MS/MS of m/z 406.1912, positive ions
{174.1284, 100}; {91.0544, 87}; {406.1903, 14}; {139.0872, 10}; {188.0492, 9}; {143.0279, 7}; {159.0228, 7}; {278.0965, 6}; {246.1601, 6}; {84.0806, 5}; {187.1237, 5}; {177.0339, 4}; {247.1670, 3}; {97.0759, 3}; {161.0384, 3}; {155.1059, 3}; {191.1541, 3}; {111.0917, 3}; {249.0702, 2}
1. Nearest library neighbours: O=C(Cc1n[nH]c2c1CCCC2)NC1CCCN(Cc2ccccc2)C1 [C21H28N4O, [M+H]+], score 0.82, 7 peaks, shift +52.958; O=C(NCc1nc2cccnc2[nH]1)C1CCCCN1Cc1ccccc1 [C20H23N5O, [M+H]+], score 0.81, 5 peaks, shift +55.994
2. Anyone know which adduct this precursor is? [M+H]+
3. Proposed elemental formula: C19H27N5O3S
4. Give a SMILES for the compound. Cc1nc(S(=O)(=O)NCC(=O)NC2CCCN(Cc3ccccc3)C2)cn1C
5. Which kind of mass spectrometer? Bruker timsTOF Pro 2
6. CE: 40 eV
7. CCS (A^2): 194.2
